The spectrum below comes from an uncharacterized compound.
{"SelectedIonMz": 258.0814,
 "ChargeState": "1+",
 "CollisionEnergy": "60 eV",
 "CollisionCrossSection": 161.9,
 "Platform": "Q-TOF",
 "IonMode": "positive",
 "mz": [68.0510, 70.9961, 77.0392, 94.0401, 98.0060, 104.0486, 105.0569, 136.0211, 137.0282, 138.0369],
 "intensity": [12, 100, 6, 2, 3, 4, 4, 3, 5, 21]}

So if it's [M+H]+, the molecule itself is 258.0814 - 1.0073 = 257.0741 Da.
Considering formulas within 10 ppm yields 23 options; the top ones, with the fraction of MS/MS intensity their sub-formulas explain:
C9H12FN5OS -2.1 ppm, 100%
C12H11N5S +2.4 ppm, 100%
C11H16ClN3S -4.8 ppm, 100%
C11H15NO4S +7.6 ppm, 100%
Fragment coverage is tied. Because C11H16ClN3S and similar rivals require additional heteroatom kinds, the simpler C12H11N5S is chosen (+2.4 ppm; RDBE 10).
Reading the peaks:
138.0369 C7H8NS+, loss of C5H4N4
137.0282 C7H7NS+, loss of C5H5N4
Cleavage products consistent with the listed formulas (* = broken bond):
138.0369 *Cc1csc(C2CC2)n1
137.0282 *Cc1csc(C2CC2)n1
Solution: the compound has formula C12H11N5S and SMILES N#Cc1cncnc1NCc1csc(C2CC2)n1.
